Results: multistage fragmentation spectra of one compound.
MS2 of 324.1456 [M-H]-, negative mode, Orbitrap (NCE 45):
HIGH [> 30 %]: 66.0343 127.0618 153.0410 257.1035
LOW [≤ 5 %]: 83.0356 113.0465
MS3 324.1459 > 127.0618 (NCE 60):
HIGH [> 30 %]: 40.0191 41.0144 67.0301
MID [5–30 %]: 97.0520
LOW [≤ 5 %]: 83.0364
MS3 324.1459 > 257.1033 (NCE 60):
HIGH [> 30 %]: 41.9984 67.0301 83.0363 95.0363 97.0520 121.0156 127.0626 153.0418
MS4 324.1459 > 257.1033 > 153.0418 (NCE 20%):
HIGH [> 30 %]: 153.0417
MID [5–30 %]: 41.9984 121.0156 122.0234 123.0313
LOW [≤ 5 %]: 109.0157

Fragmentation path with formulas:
C17H18N5O2- -(C13H11NO)-> C4H7N4O-
C17H18N5O2- -(C4H5N)-> C13H13N4O2- -(C8H8)-> C5H5N4O2-
Question: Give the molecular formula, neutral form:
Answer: C17H19N5O2
Question: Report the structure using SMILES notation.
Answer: c1cccn1C(CC(=O)Nc1n[nH]c(COC)n1)c1ccccc1
